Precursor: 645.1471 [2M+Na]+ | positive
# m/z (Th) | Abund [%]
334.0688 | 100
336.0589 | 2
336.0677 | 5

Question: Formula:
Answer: C15H15F2NO2S
Question: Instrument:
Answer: Bruker timsTOF Pro 2
Question: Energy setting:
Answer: 20 eV
Question: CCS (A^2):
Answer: 232.7
